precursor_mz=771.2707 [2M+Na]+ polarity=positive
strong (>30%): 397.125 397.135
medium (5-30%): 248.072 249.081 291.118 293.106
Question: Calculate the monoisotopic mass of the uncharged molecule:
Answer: 374.1413
Question: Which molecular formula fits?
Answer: C18H22N4O3S
Question: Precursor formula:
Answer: C36H44N8NaO6S2+
Question: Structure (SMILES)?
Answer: CCOc1ccc(-c2nc(CN(C)Cc3noc(C)n3)cs2)cc1OC
Question: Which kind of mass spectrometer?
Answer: Bruker timsTOF Pro 2
Question: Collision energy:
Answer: 40 eV
Question: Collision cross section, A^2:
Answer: 258.9
